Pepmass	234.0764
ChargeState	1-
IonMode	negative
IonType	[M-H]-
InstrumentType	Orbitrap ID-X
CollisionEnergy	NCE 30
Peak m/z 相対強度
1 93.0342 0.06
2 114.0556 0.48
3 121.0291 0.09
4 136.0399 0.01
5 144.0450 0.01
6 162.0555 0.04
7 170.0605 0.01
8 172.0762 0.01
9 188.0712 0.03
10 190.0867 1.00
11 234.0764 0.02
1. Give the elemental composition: C12H13NO4
2. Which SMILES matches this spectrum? O=C(O)C1CCCN1C(=O)c1ccccc1O
3. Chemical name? 1-(2-hydroxybenzoyl)pyrrolidine-2-carboxylic acid
